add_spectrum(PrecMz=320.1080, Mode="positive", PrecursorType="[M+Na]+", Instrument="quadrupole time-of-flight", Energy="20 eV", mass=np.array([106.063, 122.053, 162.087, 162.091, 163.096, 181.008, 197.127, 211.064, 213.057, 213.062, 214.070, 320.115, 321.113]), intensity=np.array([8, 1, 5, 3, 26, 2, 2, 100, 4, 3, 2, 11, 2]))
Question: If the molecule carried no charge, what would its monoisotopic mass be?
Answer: 297.1199
Question: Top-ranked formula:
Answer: C15H20FNO2S
Question: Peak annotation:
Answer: 213.062 C10H12FNOS+, 213.057 C11H12NNaS+, 211.064 C8H14NNaO2S+, 106.063 C5H9NNa+
Question: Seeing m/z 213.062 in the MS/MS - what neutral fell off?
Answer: C5H8NaO
Question: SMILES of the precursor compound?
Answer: CC(C(=O)NC1CCCC1)S(=O)Cc1ccccc1F
